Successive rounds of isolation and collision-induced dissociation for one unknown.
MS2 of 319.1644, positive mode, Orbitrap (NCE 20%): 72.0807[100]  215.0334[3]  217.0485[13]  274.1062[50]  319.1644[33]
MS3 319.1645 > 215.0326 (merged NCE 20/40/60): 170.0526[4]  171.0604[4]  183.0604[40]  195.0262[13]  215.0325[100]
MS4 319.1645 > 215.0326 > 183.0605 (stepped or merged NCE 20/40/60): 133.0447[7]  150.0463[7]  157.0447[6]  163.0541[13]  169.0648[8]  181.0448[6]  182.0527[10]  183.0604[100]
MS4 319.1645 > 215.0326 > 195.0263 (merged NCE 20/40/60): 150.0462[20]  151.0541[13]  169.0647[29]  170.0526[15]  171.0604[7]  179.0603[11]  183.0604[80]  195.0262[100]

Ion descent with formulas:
C18H24FN2S+ -(C5H16N2)-> C13H8FS+ -(S)-> C13H8F+
C18H24FN2S+ -(C5H16N2)-> C13H8FS+ -(FH)-> C13H7S+
adduct	[M+H]+
formula	C18H23FN2S
smiles	c1cccc(Sc2ccccc2F)c1CN(C)CCN(C)C
